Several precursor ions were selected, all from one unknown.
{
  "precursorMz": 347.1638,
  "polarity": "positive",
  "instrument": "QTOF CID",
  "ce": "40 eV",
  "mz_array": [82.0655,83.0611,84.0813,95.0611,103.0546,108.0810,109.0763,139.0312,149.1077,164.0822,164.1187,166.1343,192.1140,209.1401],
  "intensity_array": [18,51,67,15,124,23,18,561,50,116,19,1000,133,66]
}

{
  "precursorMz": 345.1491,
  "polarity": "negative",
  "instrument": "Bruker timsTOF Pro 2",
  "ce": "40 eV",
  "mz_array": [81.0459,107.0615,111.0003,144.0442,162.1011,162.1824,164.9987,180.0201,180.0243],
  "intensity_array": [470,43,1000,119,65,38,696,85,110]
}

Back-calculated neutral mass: 346.1565 from 347.1638 as [M+H]+, 346.1564 from 345.1491 as [M-H]-.
From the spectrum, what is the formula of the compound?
C18H23ClN4O
What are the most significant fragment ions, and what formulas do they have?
from the [M-H]- precursor, 144.0442 C9H6NO-, 111.0003 C6H4Cl-, 107.0615 C6H7N2-, 81.0459 C4H5N2-
Name:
N-[(1R)-1-(4-chlorophenyl)ethyl]-4-(1-methyl-1H-imidazol-5-yl)piperidine-1-carboxamide
Structure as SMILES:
CC(NC(=O)N1CCC(c2cncn2C)CC1)c1ccc(Cl)cc1
